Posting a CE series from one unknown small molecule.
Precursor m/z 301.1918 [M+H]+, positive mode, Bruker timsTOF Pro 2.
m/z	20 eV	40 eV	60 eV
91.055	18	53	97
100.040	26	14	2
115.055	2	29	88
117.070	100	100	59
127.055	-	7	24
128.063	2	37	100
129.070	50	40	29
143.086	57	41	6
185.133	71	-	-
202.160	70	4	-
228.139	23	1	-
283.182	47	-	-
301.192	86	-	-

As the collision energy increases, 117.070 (C9H9+) gives way to 128.063 (C10H8+) as the dominant ion.
Major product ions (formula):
283.182 C18H23N2O+; 228.139 C15H18NO+; 202.160 C14H20N+; 185.133 C14H17+; 143.086 C11H11+; 129.070 C10H9+; 128.063 C10H8+; 127.055 C10H7+
Which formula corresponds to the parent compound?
C18H24N2O2
SMILES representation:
CNC(=O)CC(=O)N1CCCCCC1C=Cc1ccccc1
